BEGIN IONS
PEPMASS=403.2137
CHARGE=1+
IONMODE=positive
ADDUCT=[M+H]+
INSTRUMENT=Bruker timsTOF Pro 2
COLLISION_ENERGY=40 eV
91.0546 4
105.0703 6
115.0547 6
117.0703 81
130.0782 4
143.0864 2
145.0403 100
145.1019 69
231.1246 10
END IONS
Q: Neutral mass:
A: 402.2056
Q: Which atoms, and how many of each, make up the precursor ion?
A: C24H27N4O2+
Q: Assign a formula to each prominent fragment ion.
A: 145.1019 C11H13+; 145.0403 C8H5N2O+; 117.0703 C9H9+
Q: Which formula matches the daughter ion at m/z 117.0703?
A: C9H9+
Q: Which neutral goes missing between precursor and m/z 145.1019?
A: C13H14N4O2
Q: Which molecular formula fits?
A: C24H26N4O2
Q: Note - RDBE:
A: 14
Q: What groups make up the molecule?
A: amide, benzene ring, piperazine, imidazole
Q: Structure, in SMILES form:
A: Cc1ccccc1C1(C(=O)N2CCN(C(=O)c3ccc4[nH]cnc4c3)CC2)CCC1
